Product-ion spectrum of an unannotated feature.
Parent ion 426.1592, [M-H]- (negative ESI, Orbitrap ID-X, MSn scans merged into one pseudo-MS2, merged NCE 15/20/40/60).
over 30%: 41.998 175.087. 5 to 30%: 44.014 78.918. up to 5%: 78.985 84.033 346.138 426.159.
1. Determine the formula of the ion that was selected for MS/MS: C23H25ClN3O3-
2. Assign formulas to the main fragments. 175.087 C10H11N2O-; 44.014 CH2NO-; 41.998 CNO-
3. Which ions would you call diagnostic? 41.998 = cyanate
4. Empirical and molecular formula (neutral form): C23H26ClN3O3
5. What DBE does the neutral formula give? 12
6. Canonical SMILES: O=C1NCCN(C(=O)NCC2(c3cccc(Cl)c3)CCOCC2)C1c1ccccc1
